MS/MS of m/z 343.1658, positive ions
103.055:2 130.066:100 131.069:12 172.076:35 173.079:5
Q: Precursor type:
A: [M+H]+
Q: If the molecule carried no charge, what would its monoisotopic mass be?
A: 342.1580
Q: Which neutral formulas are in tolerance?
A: C19H22N2O4 (+1.7 ppm), C13H24F2N2O6 (-5.0 ppm), C19H25ClF2O (+6.8 ppm), C12H27N2O7P (+8.6 ppm); 55 CHNOPSFCl formulas within 10 ppm
Q: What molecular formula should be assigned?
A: C19H22N2O4
Q: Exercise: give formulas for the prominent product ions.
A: 172.076 C11H10NO+; 130.066 C9H8N+
Q: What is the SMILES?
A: CC(=O)N1C=Cc2ccccc2C1CC(=O)NC1(C(=O)O)CCCC1
Q: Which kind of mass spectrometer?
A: Bruker timsTOF Pro 2
Q: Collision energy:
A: 20/40/60 eV combined
Q: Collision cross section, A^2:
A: 181.7
